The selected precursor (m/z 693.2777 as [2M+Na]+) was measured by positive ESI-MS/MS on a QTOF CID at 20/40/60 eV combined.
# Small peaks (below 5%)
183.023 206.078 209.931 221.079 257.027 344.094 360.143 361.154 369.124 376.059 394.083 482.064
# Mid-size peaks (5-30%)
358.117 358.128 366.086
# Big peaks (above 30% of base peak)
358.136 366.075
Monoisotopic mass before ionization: 335.1445
Chemical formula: C17H19F2N3O2
Q: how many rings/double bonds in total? 9
Inferred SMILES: O=C(Cn1nc(C)cc1C)N1CC(O)CC1c1ccc(F)c(F)c1
Which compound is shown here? 1-[2-(3,4-difluorophenyl)-4-hydroxypyrrolidin-1-yl]-2-(3,5-dimethyl-1H-pyrazol-1-yl)ethan-1-one
